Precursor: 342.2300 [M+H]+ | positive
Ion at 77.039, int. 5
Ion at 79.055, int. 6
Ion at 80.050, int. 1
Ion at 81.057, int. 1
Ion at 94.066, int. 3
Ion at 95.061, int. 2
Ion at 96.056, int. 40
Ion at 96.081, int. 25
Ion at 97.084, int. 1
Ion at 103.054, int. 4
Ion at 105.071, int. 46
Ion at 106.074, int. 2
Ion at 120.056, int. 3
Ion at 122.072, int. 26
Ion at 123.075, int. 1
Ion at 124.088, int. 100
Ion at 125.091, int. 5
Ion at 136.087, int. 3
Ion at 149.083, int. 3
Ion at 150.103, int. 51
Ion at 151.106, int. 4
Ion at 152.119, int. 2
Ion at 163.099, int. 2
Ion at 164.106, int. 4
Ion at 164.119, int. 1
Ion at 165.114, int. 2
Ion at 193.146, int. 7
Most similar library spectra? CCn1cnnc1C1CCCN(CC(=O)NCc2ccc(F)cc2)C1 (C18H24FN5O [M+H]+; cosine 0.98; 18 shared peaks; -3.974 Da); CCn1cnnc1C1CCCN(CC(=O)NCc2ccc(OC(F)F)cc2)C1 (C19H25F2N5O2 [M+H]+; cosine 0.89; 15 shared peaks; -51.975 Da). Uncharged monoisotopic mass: 341.2216. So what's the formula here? C19H27N5O. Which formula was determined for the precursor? C19H28N5O+. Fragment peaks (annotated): 150.103 C8H12N3+; 124.088 C6H10N3+; 122.072 C6H8N3+; 105.071 C8H9+; 96.056 C4H6N3+. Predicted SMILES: CCn1cnnc1C1CCCN(CC(=O)NCc2ccc(C)cc2)C1. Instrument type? Bruker timsTOF Pro 2. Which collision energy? 60 eV.
